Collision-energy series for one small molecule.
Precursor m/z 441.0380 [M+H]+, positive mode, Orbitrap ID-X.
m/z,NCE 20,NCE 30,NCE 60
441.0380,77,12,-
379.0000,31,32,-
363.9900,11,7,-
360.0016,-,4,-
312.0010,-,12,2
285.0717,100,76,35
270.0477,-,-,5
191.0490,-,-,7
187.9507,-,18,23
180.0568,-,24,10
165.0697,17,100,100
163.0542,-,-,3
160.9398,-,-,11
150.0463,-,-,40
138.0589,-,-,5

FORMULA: C17H15BrF2N4O3
NAME: Binimetinib
SMILES: Cn1cnc2c(F)c(Nc3ccc(Br)cc3F)c(C(=O)NOCCO)cc21
